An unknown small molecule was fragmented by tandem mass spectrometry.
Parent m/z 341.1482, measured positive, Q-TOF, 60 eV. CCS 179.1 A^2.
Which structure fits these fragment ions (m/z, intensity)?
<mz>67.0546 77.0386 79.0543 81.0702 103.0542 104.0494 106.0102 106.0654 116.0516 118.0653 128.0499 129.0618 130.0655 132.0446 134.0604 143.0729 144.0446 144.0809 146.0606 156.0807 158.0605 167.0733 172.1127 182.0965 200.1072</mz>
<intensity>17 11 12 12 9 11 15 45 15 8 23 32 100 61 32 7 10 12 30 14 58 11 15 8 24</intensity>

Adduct [M+H]+ -> M = 341.1482 - 1.0073 = 340.1409 Da
61 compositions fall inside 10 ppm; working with C17H19F3N2O2 (+3.1 ppm; RDBE 8).
Sub-formulas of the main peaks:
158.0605 C10H8NO+, loss of C7H12F3NO
134.0604 C8H8NO+, loss of C9H12F3NO
132.0446 C8H6NO+, loss of C9H14F3NO
130.0655 C9H8N+, loss of C8H12F3NO2
106.0654 C7H8N+, loss of C10H12F3NO2
All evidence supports C17H19F3N2O2 with the connectivity O=C(CC(=O)N1CC2(CCCC2)c2ccccc21)NCC(F)(F)F.
